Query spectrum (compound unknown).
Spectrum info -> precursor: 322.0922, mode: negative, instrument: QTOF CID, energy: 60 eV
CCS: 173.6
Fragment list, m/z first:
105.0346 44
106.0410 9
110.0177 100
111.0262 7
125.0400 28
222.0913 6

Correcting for [M-H]-, the parent compound comes out at 322.0922 + 1.0073 = 323.0995 Da.
54 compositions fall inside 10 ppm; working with C16H18FNO3S (+1.0 ppm; RDBE 8).
Breaking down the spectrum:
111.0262 C6H4FO-, loss of C10H13NO2S
110.0177 C6H3FO-, loss of C10H14NO2S
105.0346 C7H5O-, loss of C9H12FNO2S
Assign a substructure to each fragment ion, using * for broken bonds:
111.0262 *Oc1ccc(*)c(F)c1
110.0177 *Oc1ccc(*)c(F)c1
105.0346 *c1ccc(OC)cc1*
Compound: COc1ccc(S(=O)(=O)Nc2c(C)cc(C)cc2C)c(F)c1; Formula: C16H18FNO3S
